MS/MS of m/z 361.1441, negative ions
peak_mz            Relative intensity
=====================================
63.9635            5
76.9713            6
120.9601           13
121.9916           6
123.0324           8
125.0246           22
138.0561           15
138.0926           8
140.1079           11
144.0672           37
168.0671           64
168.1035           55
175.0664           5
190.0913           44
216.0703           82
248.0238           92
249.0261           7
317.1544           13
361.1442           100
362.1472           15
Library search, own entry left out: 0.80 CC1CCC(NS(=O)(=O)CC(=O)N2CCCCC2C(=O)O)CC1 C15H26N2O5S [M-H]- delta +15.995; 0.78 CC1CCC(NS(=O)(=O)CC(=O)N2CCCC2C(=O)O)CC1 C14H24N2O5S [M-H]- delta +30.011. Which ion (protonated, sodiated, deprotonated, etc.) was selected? [M-H]-. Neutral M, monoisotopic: 362.1512. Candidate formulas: C15H26N2O6S (+0.6 ppm), C13H26ClF3N4S (-1.4 ppm), C14H24FN4O4P (-1.5 ppm), C21H27FS2 (-6.8 ppm), C12H28Cl2N4O4 (+7.2 ppm); 88 CHNOPSFCl formulas within 10 ppm. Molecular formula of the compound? C15H26N2O6S. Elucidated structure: CC1CCC(NS(=O)(=O)CC(=O)N2CCOC(CC(=O)O)C2)CC1. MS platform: Bruker timsTOF Pro 2. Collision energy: stepped 20/40/60 eV. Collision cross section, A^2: 181.6.
